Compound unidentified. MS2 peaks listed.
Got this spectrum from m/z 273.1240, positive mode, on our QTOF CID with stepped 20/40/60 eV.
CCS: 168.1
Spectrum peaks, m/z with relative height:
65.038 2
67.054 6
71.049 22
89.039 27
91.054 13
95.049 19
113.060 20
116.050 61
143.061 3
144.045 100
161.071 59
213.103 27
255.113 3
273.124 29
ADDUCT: [M+H]+
FORMULA: C15H16N2O3
SMILES: C1(C(CC(=O)O)NC(=O)c2ccc(CC#N)cc2)CC1
